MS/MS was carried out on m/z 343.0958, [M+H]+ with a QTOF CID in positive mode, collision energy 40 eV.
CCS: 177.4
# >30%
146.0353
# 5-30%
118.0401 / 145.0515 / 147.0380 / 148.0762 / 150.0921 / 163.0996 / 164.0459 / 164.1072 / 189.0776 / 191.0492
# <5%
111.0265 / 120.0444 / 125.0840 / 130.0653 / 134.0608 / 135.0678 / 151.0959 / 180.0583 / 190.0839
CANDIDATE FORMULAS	C17H15ClN4O2 (+0.5 ppm), C15H11FN6O3 (+2.5 ppm), C11H17ClF2N4O4 (-6.2 ppm), C10H9F3N10O (-8.1 ppm); 103 CHNOPSFCl formulas within 10 ppm
FORMULA	C17H15ClN4O2
PRECURSOR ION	C17H16ClN4O2+
GROUPS	amide; benzene ring; morpholine; imidazole; pyrimidine; aryl chloride
NAME	2-(2-chlorophenyl)-4-{imidazo[1,2-a]pyrimidine-2-carbonyl}morpholine
SMILES	O=C(c1cn2cccnc2n1)N1CCOC(c2ccccc2Cl)C1
